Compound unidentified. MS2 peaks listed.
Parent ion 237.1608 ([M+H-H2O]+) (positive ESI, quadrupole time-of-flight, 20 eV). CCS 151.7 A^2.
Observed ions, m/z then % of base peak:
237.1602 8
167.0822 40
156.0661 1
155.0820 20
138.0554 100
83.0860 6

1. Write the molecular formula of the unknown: C13H22N2O3
2. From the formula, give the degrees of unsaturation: 4
3. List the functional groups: amide, alcohol
4. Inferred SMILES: CC(C)c1ocnc1C(=O)NCC(C)(O)C(C)C
